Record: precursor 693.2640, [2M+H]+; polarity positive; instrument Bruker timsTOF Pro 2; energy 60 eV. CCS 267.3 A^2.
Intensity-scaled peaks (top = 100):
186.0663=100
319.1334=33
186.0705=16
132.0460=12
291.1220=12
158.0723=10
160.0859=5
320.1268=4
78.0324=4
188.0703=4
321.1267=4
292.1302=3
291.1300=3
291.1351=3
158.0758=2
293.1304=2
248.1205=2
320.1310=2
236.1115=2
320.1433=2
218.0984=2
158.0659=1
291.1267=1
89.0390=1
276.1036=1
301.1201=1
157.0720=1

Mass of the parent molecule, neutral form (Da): 346.1291
Which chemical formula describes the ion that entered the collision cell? C34H29N16O2+
What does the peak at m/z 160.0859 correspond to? C9H10N3+
Give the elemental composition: C17H14N8O
Functional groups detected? amide; benzene ring
Enter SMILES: Cc1nc(-c2cccc(C(=O)Nc3cccc(-c4nnn[nH]4)c3)c2)n[nH]1
Common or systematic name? 3-(5-methyl-1H-1,2,4-triazol-3-yl)-N-[3-(1H-1,2,3,4-tetrazol-5-yl)phenyl]benzamide
